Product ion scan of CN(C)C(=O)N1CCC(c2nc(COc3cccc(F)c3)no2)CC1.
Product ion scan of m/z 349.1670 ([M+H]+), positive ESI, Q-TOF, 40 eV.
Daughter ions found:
INTENSE [above 30% of base peak]	72.045 125.040 150.035 193.041
MODERATE [5-30%]	67.054 82.066 84.081 95.029 97.045 110.060 112.076 122.040 138.035 165.046 167.062 236.110
